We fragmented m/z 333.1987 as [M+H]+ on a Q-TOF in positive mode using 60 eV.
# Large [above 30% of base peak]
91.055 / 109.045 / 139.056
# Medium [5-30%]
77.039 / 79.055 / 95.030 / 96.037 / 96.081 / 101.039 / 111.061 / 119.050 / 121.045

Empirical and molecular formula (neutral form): C16H26F2N2O3
Top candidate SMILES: NC(=O)CC1CCCN(C(=O)C(F)(F)C2(O)CCCCC2)CC1
